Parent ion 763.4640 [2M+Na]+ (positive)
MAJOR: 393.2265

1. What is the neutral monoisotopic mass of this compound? 370.2369
2. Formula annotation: C21H30N4O2
3. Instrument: Bruker timsTOF Pro 2
4. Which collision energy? 40 eV
5. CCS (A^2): 287.8
